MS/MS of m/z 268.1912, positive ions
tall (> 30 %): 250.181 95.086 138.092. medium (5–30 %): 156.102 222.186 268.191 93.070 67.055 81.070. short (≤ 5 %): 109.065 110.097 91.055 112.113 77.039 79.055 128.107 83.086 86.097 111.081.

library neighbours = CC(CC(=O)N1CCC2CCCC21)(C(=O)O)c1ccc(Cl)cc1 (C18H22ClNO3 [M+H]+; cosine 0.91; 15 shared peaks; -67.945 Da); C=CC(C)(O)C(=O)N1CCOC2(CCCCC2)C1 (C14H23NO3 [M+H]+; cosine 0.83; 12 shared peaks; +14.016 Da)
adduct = [M+H]+
formula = C15H25NO3
fragments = 250.181 C15H24NO2+; 138.092 C8H12NO+; 95.086 C7H11+
neutral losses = H2O (water) to 250.181
rdbe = 4
smiles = CCC(CC)(CC(=O)N1CCC2CCCC21)C(=O)O
instrument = Bruker timsTOF Pro 2
collision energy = 20/40/60 eV combined
ccs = 161.5
